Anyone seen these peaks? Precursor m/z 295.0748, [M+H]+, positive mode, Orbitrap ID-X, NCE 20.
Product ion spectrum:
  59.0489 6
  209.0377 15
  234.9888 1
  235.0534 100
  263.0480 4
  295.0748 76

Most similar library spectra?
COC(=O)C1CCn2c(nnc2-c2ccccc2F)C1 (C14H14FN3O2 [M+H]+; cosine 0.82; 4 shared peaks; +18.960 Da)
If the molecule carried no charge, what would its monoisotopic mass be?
294.0674
Empirical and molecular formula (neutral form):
C13H14N2O4S
Key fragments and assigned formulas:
235.0534 C11H11N2O2S+, 209.0377 C9H9N2O2S+, 59.0489 C3H7O+
Unsaturation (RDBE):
8
Structure, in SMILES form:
COC(C)C(=O)Nc1nc2cc3c(cc2s1)OCCO3
